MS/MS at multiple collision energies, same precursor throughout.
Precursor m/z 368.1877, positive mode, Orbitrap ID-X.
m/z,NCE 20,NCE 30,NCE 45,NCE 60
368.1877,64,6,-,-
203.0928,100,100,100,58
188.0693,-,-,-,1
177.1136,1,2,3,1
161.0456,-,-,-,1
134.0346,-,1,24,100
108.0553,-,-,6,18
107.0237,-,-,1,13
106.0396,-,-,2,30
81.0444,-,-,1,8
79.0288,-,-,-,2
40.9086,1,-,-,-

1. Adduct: [M+H]+
2. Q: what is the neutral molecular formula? C20H22FN5O
3. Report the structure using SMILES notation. CC(C)c1nnc2ccc(NC(=O)NC3CC(c4cccc(F)c4)C3)cn12
